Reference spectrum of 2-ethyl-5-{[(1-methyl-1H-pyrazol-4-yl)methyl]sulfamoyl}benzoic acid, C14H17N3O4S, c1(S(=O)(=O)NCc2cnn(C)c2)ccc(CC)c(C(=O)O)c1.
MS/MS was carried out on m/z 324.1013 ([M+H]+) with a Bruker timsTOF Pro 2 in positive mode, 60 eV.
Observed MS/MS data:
mzs = np.array([131.050, 110.072, 103.055, 96.056, 95.061, 91.055, 83.061, 77.039])
intensities = np.array([11, 28, 29, 13, 100, 23, 16, 33])
Collision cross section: 167.3
